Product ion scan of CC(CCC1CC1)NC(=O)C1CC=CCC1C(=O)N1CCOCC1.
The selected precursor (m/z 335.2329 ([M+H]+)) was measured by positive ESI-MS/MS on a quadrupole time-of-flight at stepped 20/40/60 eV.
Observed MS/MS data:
70.0290=0.102, 79.0545=0.082, 81.0701=0.245, 107.0496=0.027, 114.0553=0.311, 124.0762=0.043, 152.0710=0.221, 168.0659=0.060, 178.0866=0.035, 194.1181=0.036, 222.1131=0.764, 248.1651=1.000, 335.2335=0.039
CCS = 186.9
